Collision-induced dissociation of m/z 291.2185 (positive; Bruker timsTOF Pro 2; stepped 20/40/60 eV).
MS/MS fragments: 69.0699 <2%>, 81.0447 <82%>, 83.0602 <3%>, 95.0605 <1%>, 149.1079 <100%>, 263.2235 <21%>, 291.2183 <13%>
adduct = [M+H]+
formula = C16H26N4O
smiles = C1(C(C)C)C(=O)NCCN1Cc1ccn(C2CCCC2)n1
